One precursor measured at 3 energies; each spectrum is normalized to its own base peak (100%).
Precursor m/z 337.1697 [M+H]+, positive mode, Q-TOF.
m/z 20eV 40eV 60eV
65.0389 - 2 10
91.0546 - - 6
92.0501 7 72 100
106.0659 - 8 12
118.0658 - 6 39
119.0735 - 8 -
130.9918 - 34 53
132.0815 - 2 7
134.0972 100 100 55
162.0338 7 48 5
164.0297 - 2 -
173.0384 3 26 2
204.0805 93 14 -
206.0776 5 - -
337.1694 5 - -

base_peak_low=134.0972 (C9H12N+); base_peak_high=92.0501 (C6H6N+)
Formula: C16H24N4O2S
Smiles: CC(C)C(c1cccnc1)N(C)S(=O)(=O)c1cn(C(C)C)cn1
